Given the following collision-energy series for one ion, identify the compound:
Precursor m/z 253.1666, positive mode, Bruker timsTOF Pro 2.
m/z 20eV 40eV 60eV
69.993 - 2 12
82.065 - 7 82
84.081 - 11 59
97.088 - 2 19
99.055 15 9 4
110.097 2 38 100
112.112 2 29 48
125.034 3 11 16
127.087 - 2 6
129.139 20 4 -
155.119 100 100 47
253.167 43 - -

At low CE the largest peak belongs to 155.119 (C8H15N2O+); by high CE, 110.097 (C7H12N+) is largest.
Determine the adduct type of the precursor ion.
[M+H]+
State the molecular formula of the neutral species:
C12H20N4O2
Translate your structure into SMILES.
CCN1CCC(CNC(=O)Nc2cc(C)on2)C1
